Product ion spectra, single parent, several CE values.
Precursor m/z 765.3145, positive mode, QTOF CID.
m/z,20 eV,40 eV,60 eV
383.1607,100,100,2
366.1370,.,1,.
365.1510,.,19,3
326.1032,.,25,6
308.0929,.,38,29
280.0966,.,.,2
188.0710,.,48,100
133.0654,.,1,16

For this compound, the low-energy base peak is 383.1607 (C21H23N2O5+) and the high-energy base peak is 188.0710 (C11H10NO2+).
{"adduct": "[2M+H]+", "fragments": "383.1607 C21H23N2O5+, 365.1510 C21H21N2O4+, 308.0929 C18H14NO4+, 188.0710 C11H10NO2+", "formula": "C21H22N2O5", "smiles": "COc1ccc(-c2cnc(COc3cccc(C(=O)NCC(C)O)c3)o2)cc1", "name": "N-(2-hydroxypropyl)-3-{[5-(4-methoxyphenyl)-1,3-oxazol-2-yl]methoxy}benzamide"}
